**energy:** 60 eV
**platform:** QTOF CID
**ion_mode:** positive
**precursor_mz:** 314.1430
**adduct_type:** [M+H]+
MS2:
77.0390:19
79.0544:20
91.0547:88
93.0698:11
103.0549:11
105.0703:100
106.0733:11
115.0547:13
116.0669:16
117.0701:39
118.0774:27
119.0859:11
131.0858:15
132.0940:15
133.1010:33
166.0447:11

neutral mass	313.1348
formula	C15H23NO4S
diagnostic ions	77.0390 = phenyl
name	N-[2-(4-tert-butylbenzenesulfonyl)ethyl]-2-methoxyacetamide
smiles	COCC(=O)NCCS(=O)(=O)c1ccc(C(C)(C)C)cc1
